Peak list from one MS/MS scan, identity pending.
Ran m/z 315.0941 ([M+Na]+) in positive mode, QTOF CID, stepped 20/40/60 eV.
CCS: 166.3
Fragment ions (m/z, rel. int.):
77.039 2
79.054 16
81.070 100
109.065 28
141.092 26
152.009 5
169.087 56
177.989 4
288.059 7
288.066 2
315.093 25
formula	C12H15F3N2O3
rdbe	5
groups	amide; trifluoromethyl
smiles	CC1(C)CCC(CNC(=O)c2ncoc2C(F)(F)F)O1
